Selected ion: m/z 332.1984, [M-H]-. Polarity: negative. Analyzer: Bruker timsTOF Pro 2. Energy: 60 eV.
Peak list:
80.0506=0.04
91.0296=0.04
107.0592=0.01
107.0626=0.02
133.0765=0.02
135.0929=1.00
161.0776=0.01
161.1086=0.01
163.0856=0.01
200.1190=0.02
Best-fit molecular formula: C18H27N3O3
Formula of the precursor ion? C18H26N3O3-
Molecular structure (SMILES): O=C(c1n[nH]c2c1CCCCC2)N1CCOC(COCC2CC2)C1
